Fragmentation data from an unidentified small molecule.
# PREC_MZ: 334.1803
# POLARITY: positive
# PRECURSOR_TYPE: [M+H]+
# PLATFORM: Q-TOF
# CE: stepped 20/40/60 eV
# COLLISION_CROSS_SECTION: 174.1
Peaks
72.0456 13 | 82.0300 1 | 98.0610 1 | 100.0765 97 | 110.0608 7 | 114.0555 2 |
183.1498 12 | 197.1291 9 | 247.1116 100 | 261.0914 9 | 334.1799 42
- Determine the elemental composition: C14H27N3O4S
- Structure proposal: CCN(CC)C(=O)N1CCCC(S(=O)(=O)N2CCOCC2)C1
